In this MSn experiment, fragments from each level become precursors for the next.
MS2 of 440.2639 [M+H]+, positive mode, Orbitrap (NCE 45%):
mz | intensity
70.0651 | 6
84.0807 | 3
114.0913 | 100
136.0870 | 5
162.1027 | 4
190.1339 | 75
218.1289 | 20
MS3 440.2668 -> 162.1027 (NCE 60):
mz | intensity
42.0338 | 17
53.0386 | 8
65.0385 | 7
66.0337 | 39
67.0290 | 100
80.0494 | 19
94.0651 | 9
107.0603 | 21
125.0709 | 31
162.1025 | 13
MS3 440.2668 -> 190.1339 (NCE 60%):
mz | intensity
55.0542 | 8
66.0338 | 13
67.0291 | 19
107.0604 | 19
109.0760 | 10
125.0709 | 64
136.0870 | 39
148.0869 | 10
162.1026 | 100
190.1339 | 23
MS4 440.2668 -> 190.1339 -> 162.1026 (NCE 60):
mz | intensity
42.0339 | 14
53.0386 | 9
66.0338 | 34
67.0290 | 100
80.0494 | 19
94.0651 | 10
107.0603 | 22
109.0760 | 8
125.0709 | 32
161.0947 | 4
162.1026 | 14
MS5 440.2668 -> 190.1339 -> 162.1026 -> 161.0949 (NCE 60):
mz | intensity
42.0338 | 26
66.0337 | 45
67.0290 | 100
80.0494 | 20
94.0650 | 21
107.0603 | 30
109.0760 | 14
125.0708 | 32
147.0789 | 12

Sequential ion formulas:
C24H34N5O3+ -(C15H22N2O3)-> C9H12N3+
C24H34N5O3+ -(C13H18N2O3)-> C11H16N3+ -(C2H4)-> C9H12N3+ -(H)-> C9H11N3+
- Chemical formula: C24H33N5O3
- Structural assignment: C(COc1ccccc1NC(=O)C1CCCN(c2nc(C)cc(C)n2)C1)N1CCOCC1
- Common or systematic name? EiM08-38574
